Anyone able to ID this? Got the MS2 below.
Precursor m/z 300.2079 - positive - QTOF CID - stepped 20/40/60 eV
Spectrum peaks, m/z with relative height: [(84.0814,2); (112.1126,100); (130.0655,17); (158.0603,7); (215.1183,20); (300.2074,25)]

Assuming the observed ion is [M+H]+, M is 300.2079 - 1.0073 = 299.2006 Da.
Even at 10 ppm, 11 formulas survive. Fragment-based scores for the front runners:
C18H25N3O +2.9 ppm, 98%
C8H23F2N9O +4.2 ppm, 87%
C13H25F4N3 +7.2 ppm, 68%
C11H22FN9 +8.0 ppm, 68%
With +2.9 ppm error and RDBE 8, C18H25N3O fits the fragments better than the alternatives.
My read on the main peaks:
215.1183 C13H15N2O+, loss of piperidine (C5H11N)
158.0603 C10H8NO+, loss of C8H18N2
130.0655 C9H8N+, loss of C9H18N2O
112.1126 C7H14N+, loss of C11H12N2O
Explained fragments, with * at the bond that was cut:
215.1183 *CCN(C)Cc1cc(=O)[nH]c2ccccc12
158.0603 *Cc1cc(=O)[nH]c2ccccc12
112.1126 *CCN1CCCCC1
What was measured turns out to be c12ccccc1c(CN(C)CCN1CCCCC1)cc(=O)[nH]2, i.e. C18H25N3O.
